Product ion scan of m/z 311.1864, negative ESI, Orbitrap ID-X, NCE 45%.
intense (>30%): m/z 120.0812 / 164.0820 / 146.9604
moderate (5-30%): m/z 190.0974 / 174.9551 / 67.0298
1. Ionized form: [M-H]-
2. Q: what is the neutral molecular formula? C18H24N4O
3. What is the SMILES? Cc1ccc(C)c(N2CCN(c3nc(=O)c(C)c(C)[nH]3)CC2)c1
